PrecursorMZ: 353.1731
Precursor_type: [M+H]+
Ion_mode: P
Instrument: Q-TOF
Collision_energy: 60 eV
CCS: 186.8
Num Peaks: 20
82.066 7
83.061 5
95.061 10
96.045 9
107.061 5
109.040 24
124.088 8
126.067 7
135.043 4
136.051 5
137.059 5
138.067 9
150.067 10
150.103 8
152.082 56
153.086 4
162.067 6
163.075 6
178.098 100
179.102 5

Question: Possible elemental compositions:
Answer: C20H23F3O2 (+2.3 ppm), C18H20N6O2 (+3.0 ppm), C18H22F6 (+9.2 ppm); 57 CHNOPSFCl formulas within 10 ppm
Question: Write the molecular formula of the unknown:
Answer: C18H20N6O2
Question: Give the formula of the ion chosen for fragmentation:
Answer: C18H21N6O2+
Question: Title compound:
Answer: 2-{[4-(4-methoxypyrimidin-2-yl)piperazin-1-yl]methyl}-3,4-dihydroquinazolin-4-one
Question: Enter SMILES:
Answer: c1(N2CCN(Cc3nc4ccccc4c(=O)[nH]3)CC2)nccc(OC)n1
